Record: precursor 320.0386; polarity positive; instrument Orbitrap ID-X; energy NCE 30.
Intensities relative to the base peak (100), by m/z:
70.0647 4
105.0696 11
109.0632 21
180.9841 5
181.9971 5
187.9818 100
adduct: [M+H]+
neutral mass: 319.0320
precursor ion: C14H15BrN3O+
fragments: 187.9818 C5H7BrN3+; 109.0632 C5H7N3+; 105.0696 C8H9+
formula: C14H14BrN3O
rdbe: 9
groups: amide, benzene ring, pyrazole, aryl bromide
smiles: n1cc(Br)c2n1CCN2C(=O)Cc1ccccc1C
